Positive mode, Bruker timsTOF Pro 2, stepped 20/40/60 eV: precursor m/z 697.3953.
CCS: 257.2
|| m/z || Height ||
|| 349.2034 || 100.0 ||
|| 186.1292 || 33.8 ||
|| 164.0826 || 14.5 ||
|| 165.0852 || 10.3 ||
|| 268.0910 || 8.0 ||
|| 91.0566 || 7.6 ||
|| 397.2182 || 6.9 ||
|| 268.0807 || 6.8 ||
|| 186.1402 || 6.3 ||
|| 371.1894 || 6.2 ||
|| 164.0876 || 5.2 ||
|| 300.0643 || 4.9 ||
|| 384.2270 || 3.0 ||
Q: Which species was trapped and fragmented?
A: [2M+H]+
Q: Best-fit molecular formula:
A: C21H24N4O
Q: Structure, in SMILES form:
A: Cn1cc(NC(=O)N2C3C=C(c4ccccc4)CC2CC3)c(C2CC2)n1
